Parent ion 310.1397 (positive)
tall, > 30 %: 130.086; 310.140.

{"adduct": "[M+H]+", "formula": "C14H19N3O5", "fragments": "130.086 C6H12NO2+", "rdbe": "7", "smiles": "O=C(CCN1CC(O)CC1CO)Nc1ccccc1[N+](=O)[O-]", "instrument": "Orbitrap ID-X", "collision_energy": "15% (normalized)"}
